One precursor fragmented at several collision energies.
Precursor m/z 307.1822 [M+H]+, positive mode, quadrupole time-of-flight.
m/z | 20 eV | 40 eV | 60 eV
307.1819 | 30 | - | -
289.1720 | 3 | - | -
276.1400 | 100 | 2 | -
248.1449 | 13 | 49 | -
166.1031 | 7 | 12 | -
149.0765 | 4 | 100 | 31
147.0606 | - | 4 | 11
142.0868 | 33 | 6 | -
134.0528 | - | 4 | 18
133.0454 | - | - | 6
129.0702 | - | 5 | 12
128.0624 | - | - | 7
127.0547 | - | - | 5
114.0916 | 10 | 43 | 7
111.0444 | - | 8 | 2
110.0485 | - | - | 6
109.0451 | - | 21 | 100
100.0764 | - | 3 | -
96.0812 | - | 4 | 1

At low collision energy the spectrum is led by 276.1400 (C16H19FNO2+); at high energy, 109.0451 (C7H6F+) takes over.
Assigned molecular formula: C17H23FN2O2. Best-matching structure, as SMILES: C(CCCC(=O)NC)C(=O)N1CCCC1c1cccc(F)c1.
